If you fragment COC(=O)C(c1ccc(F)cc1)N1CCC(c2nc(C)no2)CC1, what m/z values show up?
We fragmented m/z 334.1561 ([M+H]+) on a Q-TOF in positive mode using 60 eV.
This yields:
big peaks (30-100%):
109.045 [C7H6F+] 123.024 [C7H4FO+] 139.056 [C8H8FO+]
mid-size peaks (5-30%):
91.055 [C7H7+] 95.030 [C6H4F+] 111.061 [C7H8F+]
small peaks (0-5%):
75.024 83.029
